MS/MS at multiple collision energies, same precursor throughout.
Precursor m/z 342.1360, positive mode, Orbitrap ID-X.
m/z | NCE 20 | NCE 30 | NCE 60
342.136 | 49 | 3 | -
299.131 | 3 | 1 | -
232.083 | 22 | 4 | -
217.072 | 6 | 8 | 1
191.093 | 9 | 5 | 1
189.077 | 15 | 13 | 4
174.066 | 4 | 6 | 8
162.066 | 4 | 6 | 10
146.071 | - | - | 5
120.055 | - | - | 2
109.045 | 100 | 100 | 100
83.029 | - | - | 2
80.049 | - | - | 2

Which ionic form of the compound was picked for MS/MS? [M+H]+
Major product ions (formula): 232.083 C10H10N5O2+, 189.077 C9H9N4O+, 162.066 C8H8N3O+, 109.045 C7H6F+
State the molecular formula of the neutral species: C17H16FN5O2
Annotation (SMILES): O=C(NCc1ccc(F)cc1)N1CCc2nc3cc[nH]n3c(=O)c2C1
